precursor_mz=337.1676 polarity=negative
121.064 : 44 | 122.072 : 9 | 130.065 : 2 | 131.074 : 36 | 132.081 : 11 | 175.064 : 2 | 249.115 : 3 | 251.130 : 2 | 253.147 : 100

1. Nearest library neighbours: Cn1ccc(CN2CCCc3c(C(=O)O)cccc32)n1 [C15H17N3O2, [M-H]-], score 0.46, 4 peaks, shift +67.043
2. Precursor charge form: [M-H]-
3. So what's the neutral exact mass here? 338.1743
4. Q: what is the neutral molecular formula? C19H22N4O2
5. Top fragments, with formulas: 253.147 C15H17N4-, 132.081 C9H10N-, 131.074 C9H9N-, 122.072 C6H8N3-, 121.064 C8H9O-
6. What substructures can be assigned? carboxylic acid; aniline nitrogen; benzene ring
7. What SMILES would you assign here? O=C(O)c1cccc2c1CCCN2Cc1nnc(C2CC2)n1C1CC1
8. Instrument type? Bruker timsTOF Pro 2
9. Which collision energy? 40 eV
10. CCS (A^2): 183.8
